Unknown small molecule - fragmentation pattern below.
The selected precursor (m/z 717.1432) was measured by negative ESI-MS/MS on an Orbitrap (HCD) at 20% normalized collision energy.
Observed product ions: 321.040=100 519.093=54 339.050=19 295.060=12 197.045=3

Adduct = [M-H]-
Formula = C36H30O16
Class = Phenylpropanoids and polyketides > 2-arylbenzofuran flavonoids
Name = Salvianolic acid B
Smiles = O=C(C=Cc1ccc(O)c2c1C(C(=O)OC(Cc1ccc(O)c(O)c1)C(=O)O)C(c1ccc(O)c(O)c1)O2)OC(Cc1ccc(O)c(O)c1)C(=O)O
